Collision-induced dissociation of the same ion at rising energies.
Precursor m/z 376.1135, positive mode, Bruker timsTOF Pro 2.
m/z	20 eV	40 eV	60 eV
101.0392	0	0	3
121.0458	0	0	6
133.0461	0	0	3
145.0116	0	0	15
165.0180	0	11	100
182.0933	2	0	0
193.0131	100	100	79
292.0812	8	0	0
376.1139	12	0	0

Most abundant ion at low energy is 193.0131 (C10H6FOS+); at high energy it is 165.0180 (C9H6FS+).
{"adduct": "[M+H]+", "fragments": "193.0131 C10H6FOS+; 165.0180 C9H6FS+", "formula": "C18H18FN3O3S", "smiles": "COC1CC(c2nnc(C)o2)N(C(=O)c2sc3ccc(F)cc3c2C)C1"}
